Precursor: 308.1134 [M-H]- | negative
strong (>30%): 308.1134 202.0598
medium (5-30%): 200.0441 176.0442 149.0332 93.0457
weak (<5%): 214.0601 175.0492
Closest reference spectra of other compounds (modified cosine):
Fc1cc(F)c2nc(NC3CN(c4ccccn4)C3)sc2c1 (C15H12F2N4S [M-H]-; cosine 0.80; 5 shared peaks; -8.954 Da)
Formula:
C14H14F3N5
List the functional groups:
pyridine, pyrimidine, trifluoromethyl
Structure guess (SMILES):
Cc1nc(NC2CN(c3ccccn3)C2)cc(C(F)(F)F)n1
Name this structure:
2-methyl-N-[1-(pyridin-2-yl)azetidin-3-yl]-6-(trifluoromethyl)pyrimidin-4-amine
MS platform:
Orbitrap ID-X
Collision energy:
NCE 20%
